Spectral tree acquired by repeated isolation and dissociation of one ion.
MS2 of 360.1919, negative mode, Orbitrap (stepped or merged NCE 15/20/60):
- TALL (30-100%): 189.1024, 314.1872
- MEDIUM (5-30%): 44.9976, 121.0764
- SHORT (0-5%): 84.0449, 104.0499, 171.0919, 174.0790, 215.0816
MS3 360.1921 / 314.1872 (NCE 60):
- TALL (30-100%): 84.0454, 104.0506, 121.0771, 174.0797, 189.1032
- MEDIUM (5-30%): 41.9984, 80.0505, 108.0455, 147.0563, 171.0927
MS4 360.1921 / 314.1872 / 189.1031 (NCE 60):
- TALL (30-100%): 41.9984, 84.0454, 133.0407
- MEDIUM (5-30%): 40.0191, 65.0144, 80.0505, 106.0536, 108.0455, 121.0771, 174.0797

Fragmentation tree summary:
C19H26N3O4-, minus CH2O2 gives C18H24N3O2-, minus C7H11NO gives C11H13N2O-
How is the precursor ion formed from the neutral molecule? [M+HCOO]-
State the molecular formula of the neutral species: C18H25N3O2
Inferred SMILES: O=C(Nc1cc(NC(=O)NC2CCCCC2)ccc1C)C1CC1
